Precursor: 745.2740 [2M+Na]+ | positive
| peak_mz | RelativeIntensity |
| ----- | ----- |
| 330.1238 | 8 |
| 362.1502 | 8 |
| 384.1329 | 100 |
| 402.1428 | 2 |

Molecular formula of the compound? C21H19N3O3. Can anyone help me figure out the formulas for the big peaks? 384.1329 C21H19N3NaO3+, 330.1238 C20H16N3O2+. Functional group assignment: amide, methoxy, nitrile, benzene ring. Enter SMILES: COCCN(C(=O)c1cc(-c2ccc(C)cc2)no1)c1ccc(C#N)cc1. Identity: N-(4-cyanophenyl)-N-(2-methoxyethyl)-3-(4-methylphenyl)-1,2-oxazole-5-carboxamide. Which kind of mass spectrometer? Bruker timsTOF Pro 2. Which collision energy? 40 eV. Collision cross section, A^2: 253.9.
